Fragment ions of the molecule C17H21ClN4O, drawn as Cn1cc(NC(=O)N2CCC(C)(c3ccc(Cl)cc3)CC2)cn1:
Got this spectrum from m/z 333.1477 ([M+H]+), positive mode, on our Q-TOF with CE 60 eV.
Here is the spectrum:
Strong	124.051 [C5H6N3O+]
Medium	69.045 [C3H5N2+]; 81.045 [C4H5N2+]; 82.053 [C4H6N2+]; 96.056 [C4H6N3+]; 97.040 [C4H5N2O+]; 115.055 [C9H7+]; 116.062 [C9H8+]; 125.016 [C7H6Cl+]; 129.070 [C10H9+]; 130.078 [C10H10+]; 151.031 [C9H8Cl+]
